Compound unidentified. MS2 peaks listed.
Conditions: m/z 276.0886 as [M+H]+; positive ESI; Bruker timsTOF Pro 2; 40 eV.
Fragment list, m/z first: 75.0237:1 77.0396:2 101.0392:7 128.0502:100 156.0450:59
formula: C15H9N5O
name: 8-[3-(pyrazin-2-yl)-1,2,4-oxadiazol-5-yl]quinoline
smiles: c1cnc2c(-c3nc(-c4cnccn4)no3)cccc2c1
